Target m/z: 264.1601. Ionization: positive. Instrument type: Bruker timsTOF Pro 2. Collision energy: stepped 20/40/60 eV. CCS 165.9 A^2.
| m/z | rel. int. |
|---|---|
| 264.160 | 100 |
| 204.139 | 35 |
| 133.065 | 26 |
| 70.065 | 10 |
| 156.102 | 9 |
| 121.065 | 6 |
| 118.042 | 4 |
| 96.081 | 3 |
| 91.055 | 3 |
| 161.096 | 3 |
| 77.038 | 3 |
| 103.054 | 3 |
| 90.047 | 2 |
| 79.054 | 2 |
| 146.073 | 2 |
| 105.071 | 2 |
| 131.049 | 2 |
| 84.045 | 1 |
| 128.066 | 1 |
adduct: [M+H]+
candidate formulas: C15H21NO3 (+2.6 ppm), C9H22N5O2P (+6.5 ppm), C8H18FN7O2 (+8.4 ppm); 8 CHNOPSFCl formulas within 10 ppm
formula: C15H21NO3
fragments: 204.139 C13H18NO+, 133.065 C9H9O+, 70.065 C4H8N+
diagnostic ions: 91.055 = benzyl/tropylium, 77.038 = phenyl
groups: carboxylic acid; methoxy; tertiary amine; benzene ring; piperidine
smiles: COc1ccc(C2CCN(CCC(=O)O)CC2)cc1
